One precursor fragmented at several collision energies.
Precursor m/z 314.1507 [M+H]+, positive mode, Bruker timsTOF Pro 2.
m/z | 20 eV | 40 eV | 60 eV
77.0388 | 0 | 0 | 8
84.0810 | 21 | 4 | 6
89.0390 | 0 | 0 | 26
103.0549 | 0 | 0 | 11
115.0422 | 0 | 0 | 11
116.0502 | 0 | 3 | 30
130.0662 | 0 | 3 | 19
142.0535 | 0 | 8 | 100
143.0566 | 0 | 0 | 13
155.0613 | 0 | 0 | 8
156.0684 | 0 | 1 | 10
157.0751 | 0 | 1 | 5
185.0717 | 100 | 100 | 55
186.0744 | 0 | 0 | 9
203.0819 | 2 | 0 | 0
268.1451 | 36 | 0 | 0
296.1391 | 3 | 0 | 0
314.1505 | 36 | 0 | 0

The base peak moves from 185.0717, C11H9N2O+, at the lowest energy to 142.0535, C9H6N2+, at the highest.
Dominant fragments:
268.1451 C16H18N3O+, 185.0717 C11H9N2O+, 142.0535 C9H6N2+, 84.0810 C5H10N+
Molecular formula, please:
C17H19N3O3
What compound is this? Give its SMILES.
Cc1cc(C(=O)N2CCCCC2C(=O)O)nn1-c1ccccc1
